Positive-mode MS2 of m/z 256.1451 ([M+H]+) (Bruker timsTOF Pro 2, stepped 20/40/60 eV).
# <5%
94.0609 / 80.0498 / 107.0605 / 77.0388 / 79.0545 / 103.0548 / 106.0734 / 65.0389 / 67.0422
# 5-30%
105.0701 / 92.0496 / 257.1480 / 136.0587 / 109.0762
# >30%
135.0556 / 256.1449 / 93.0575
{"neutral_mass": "255.1372", "formula": "C15H17N3O", "diagnostic_ions": "77.0388 = phenyl", "rdbe": "9", "smiles": "Cc1ccccc1CNC(=O)NCc1cccnc1"}
